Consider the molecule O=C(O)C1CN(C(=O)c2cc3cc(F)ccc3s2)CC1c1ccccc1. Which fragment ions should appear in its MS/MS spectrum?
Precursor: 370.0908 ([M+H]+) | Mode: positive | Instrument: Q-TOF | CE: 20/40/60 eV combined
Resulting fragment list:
107.029:17% | 129.070:3% | 151.001:22% | 174.092:5% | 178.996:100% | 352.080:6% | 370.091:17%
Ion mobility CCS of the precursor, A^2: 187.1
